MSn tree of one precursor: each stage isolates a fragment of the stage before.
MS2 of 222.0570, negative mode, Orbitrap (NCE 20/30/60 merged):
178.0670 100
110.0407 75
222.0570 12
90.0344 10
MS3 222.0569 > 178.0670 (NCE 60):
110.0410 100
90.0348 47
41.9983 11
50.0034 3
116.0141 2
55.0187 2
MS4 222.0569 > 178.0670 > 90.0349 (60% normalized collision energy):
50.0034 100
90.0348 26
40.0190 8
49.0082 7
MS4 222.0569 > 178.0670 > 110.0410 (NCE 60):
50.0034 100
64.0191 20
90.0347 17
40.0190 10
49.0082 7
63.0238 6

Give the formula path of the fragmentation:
C11H9FNO3- -(CO2)-> C10H9FNO- -(C4H5FO)-> C6H4N-
C11H9FNO3- -(CO2)-> C10H9FNO- -(C4H4O)-> C6H5FN-
Question: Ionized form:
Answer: [M-H]-
Question: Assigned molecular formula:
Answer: C11H10FNO3
Question: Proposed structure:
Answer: O=C(O)C1(C(=O)Nc2cccc(F)c2)CC1
